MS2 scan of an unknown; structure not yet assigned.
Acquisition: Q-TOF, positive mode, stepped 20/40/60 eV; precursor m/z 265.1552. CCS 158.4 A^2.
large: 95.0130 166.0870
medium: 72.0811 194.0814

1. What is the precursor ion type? [M+H]+
2. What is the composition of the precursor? C14H21N2O3+
3. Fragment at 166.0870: C9H12NO2+
4. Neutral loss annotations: C4H9N (pyrrolidine) to 194.0814
5. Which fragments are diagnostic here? 72.0811 = valine immonium
6. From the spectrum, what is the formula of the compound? C14H20N2O3
7. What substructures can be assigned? amide; pyrrolidine; furan
8. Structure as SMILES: CC(C)C(NC(=O)c1ccco1)C(=O)N1CCCC1
9. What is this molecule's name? N-[(2S)-3-methyl-1-oxo-1-(pyrrolidin-1-yl)butan-2-yl]furan-2-carboxamide
